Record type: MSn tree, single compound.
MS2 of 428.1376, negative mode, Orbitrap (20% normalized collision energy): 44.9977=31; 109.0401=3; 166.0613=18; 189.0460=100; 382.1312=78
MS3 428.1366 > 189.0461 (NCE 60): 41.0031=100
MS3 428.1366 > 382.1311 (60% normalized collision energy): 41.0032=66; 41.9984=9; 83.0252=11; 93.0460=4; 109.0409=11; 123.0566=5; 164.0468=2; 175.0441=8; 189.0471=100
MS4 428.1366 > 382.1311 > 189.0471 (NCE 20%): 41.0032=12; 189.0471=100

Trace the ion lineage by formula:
C20H19FN5O5- -(CH2O2)-> C19H17FN5O3- -(C9H11N3O2)-> C10H6FN2O-
Determine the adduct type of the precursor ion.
[M+HCOO]-
So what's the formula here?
C19H18FN5O3
Putative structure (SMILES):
Cc1cc(=O)n(CC(=O)NCCn2nc(-c3ccc(F)cc3)ccc2=O)cn1
